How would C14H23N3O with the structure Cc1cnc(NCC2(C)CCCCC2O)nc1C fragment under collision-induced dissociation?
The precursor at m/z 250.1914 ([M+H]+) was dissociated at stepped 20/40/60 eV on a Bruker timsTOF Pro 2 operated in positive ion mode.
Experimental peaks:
[80.050,8]
[94.066,4]
[107.061,14]
[109.076,2]
[109.102,3]
[124.087,19]
[136.087,100]
[164.119,2]
[232.181,34]
[250.192,39]
CCS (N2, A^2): 159.9
